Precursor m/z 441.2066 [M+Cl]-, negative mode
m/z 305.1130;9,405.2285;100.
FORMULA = C24H30N4O2
FRAGMENTS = 405.2285 C24H29N4O2-
GROUPS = ester, aniline nitrogen, benzene ring, pyrimidine
SMILES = CCCCN(CCCNc1nc(C(=O)OCC)nc2ccccc12)c1ccccc1
INSTRUMENT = Orbitrap ID-X
COLLISION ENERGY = 20% (normalized)
